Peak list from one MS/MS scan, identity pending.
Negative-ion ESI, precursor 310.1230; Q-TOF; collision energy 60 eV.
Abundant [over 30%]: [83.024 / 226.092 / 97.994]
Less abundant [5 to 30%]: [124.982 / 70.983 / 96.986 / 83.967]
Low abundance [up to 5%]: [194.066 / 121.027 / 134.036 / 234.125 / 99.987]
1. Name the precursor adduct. [M-H]-
2. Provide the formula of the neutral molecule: C14H21N3O3S
3. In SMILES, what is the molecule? COCC1CCCCN(C(=O)c2csc(NC(C)=O)n2)C1
